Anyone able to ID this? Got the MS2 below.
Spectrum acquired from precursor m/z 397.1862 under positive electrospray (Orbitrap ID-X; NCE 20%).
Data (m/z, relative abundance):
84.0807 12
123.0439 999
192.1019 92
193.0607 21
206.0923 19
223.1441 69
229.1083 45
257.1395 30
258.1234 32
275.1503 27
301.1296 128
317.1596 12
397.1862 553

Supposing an [M+H]+ ion, M works out to 397.1862 - 1.0073 = 396.1789 Da.
Tolerance 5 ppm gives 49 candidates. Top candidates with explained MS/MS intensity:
C16H25ClN8O2 +0.1 ppm, 100%
C15H25N8O3P +0.5 ppm, 100%
C14H21FN10O3 +1.8 ppm, 100%
C21H24N4O4 -2.1 ppm, 100%
Coverage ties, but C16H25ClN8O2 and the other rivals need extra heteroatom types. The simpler C21H24N4O4 is right (-2.1 ppm; RDBE 12).
How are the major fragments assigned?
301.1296 C15H17N4O3+, loss of C6H8O
258.1234 C14H16N3O2+, loss of C7H9NO2
229.1083 C12H13N4O+, loss of C9H12O3
223.1441 C12H19N2O2+, loss of C9H6N2O2
192.1019 C11H14NO2+, loss of C10H11N3O2
123.0439 C7H7O2+, loss of C14H18N4O2
Product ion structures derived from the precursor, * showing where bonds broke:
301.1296 *C(=O)N1CCC(N(C)C(=O)c2cc(-c3ccc(C)o3)n[nH]2)C1
258.1234 *CCC(C*)N(C)C(=O)c1cc(-c2ccc(C)o2)n[nH]1
223.1441 *N(C)C1CCN(C(=O)c2cc(C)oc2C)C1
192.1019 *C1CCN(C(=O)c2cc(C)oc2C)C1
So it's Cc1ccc(-c2cc(C(=O)N(C)C3CCN(C(=O)c4cc(C)oc4C)C3)[nH]n2)o1, which fits C21H24N4O4.
